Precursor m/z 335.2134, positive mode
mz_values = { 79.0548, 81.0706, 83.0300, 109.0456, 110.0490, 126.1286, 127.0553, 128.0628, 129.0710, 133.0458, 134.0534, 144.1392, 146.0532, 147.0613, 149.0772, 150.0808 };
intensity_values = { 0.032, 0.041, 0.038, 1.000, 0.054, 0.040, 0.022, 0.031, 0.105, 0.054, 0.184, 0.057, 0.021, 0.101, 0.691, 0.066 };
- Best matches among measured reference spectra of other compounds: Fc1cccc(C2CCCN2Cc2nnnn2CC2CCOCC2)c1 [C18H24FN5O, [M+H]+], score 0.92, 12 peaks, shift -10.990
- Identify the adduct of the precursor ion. [M+H]+
- Neutral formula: C19H27FN2O2
- Assign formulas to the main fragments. 149.0772 C10H10F+, 147.0613 C10H8F+, 144.1392 C8H18NO+, 134.0534 C9H7F+, 133.0458 C9H6F+, 126.1286 C8H16N+, 109.0456 C7H6F+, 81.0706 C6H9+
- Are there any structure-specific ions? 109.0456 = fluorobenzyl
- Structural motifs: alcohol; urea; benzene ring; aryl fluoride
- Structure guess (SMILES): O=C(NC1CCCc2ccc(F)cc21)N1CCCC(CCO)CC1
- Which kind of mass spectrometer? Bruker timsTOF Pro 2
- CE: 60 eV
- Collision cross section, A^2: 178.6
